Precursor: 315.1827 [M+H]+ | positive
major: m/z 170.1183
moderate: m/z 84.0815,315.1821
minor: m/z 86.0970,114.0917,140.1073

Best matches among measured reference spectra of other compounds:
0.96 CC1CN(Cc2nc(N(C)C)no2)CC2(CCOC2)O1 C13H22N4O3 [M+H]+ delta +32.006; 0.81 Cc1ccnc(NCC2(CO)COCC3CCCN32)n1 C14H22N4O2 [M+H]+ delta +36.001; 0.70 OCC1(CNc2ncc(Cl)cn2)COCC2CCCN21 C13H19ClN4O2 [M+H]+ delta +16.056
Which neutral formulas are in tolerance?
C10H22N10S (+1.5 ppm), C17H22N4O2 (+3.7 ppm), C14H28F2O3S (+8.6 ppm), C22H22N2 (-9.2 ppm); 26 CHNOPSFCl formulas within 10 ppm
Based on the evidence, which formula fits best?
C17H22N4O2
Major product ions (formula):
170.1183 C9H16NO2+, 86.0970 C5H12N+, 84.0815 C5H10N+
Structure, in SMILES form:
CC1CN(Cc2ncnn2-c2ccccc2)CC2(CCOC2)O1
Name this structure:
7-methyl-9-[(1-phenyl-1H-1,2,4-triazol-5-yl)methyl]-2,6-dioxa-9-azaspiro[4.5]decane
Instrument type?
Bruker timsTOF Pro 2
Which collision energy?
20/40/60 eV combined
CCS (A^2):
178.3
